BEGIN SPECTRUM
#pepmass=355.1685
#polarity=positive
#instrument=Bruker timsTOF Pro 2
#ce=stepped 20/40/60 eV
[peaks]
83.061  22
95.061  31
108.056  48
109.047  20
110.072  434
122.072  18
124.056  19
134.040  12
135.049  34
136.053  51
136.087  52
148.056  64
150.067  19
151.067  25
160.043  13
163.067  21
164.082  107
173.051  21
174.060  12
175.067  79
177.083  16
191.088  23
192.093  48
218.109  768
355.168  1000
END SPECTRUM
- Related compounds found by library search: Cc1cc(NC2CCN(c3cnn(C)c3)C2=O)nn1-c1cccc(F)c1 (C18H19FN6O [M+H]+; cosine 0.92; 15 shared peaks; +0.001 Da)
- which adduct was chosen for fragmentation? [M+H]+
- Which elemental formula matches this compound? C18H19FN6O
- Which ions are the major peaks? 218.109 C12H13FN3+; 164.082 C8H10N3O+; 110.072 C5H8N3+
- Structure, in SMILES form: Cc1cc(F)ccc1-n1ccc(NC2CCN(c3cnn(C)c3)C2=O)n1
